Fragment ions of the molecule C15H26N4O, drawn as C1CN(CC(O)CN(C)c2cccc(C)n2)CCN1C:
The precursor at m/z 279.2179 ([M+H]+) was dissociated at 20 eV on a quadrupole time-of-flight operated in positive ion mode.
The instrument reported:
	(179.119,100)
	(279.219,84)
	(261.208,19)
	(157.134,17)
	(170.166,17)
	(135.092,8)
	(113.108,6)
	(161.107,4)
